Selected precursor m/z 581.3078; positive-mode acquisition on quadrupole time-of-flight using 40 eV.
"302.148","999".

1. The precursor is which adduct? [2M+Na]+
2. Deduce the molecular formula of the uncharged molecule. C14H21N3O3
3. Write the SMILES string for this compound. CCCC(=O)NC1(CNC(=O)c2ccon2)CCCC1
